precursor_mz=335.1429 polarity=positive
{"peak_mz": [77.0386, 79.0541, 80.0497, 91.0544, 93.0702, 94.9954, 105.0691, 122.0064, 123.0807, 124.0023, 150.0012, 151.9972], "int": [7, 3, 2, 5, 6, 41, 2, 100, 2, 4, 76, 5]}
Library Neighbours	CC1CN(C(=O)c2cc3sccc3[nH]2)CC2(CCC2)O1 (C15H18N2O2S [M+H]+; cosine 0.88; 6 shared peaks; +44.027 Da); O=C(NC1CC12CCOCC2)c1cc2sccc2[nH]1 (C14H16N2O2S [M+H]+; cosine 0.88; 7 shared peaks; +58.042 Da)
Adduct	[M+H]+
Formula	C17H22N2O3S
Fragments	150.0012 C7H4NOS+; 122.0064 C6H4NS+; 93.0702 C7H9+; 91.0544 C7H7+; 77.0386 C6H5+
Smiles	CCOC1CC(NC(=O)c2cc3sccc3[nH]2)C12CCOCC2
Instrument	Bruker timsTOF Pro 2
Collision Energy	60 eV
Ccs	180.5
